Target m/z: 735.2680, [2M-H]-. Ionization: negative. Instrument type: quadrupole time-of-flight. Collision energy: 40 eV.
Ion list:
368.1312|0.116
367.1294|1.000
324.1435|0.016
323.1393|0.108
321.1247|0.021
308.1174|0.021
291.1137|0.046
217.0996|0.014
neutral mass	368.1372
formula	C20H20N2O5
groups	carboxylic acid, amide, methoxy, benzene ring, pyrrolidine
smiles	COc1ccc(C(=O)N2CCCC2)cc1NC(=O)c1cccc(C(=O)O)c1
